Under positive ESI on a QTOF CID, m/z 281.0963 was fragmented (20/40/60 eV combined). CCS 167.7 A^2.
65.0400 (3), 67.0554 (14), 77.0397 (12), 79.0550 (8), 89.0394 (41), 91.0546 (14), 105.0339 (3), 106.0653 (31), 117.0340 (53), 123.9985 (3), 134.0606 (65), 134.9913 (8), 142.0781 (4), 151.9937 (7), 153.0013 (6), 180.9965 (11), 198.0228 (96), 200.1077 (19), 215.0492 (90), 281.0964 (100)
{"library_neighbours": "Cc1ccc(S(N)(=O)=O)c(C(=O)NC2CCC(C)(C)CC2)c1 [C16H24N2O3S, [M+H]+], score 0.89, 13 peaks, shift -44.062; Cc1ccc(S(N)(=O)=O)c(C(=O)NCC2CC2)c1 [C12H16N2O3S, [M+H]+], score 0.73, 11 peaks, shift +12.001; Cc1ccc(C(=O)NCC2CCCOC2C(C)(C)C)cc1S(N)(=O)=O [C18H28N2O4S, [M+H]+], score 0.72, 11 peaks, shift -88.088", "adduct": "[M+H]+", "neutral_mass": "280.0882", "candidate_formulas": "C13H13F5O (+1.3 ppm), C13H16N2O3S (+3.1 ppm), C7H17N6O2PS (+6.8 ppm), C12H19Cl2FN2 (-6.8 ppm); 35 CHNOPSFCl formulas within 10 ppm", "formula": "C13H16N2O3S", "smiles": "C1(NC(=O)c2cc(C)ccc2S(N)(=O)=O)CC=CC1"}
